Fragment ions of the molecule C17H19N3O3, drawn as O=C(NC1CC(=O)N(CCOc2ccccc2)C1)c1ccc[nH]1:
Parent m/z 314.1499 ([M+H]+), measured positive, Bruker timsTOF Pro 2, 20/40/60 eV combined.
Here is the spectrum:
- 110.0604=100% <C6H8NO+>
- 204.1025=85% <C12H14NO2+>
- 82.0653=38% <C5H8N+>
- 94.0291=15% <C5H4NO+>
- 221.1288=14% <C12H17N2O2+>
- 314.1504=13% <C17H20N3O3+>
- 127.0869=4% <C6H11N2O+>
- 220.1085=4% <C11H14N3O2+>
Collision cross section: 174.6
